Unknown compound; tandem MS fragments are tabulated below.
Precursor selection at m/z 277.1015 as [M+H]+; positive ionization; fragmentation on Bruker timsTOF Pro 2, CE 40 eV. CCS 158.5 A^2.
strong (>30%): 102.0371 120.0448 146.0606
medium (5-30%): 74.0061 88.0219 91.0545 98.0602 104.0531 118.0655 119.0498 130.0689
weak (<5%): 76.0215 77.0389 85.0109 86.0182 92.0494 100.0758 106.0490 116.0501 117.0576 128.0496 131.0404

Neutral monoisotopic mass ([M+H]+): 277.1015 - 1.0073 = 276.0942 Da
Candidate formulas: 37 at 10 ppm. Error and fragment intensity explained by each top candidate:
C11H17FN2O3S -0.6 ppm, 66%
C6H18ClFN6OS +2.5 ppm, 92%
C14H16N2O2S +3.5 ppm, 100%
C9H17ClN6S +6.6 ppm, 94%
C7H13FN8OS +9.1 ppm, 100%
Result: C14H16N2O2S (+3.5 ppm, RDBE 8). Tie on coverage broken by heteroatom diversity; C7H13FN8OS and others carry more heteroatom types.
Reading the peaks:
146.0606 C9H8NO+, loss of C5H9NOS
120.0448 C7H6NO+, loss of C7H11NOS
119.0498 C8H7O+, loss of C6H10N2OS
102.0371 C4H8NS+, loss of C10H9NO2
91.0545 C7H7+, loss of C7H10N2O2S
Annotated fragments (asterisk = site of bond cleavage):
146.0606 *C(C)Oc1ccccc1C#N
120.0448 *Oc1ccccc1C#N
119.0498 *c1ccccc1OC(*)C
102.0371 *N1CCSCC1
Taken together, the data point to CC(Oc1ccccc1C#N)C(=O)N1CCSCC1 (C14H16N2O2S).
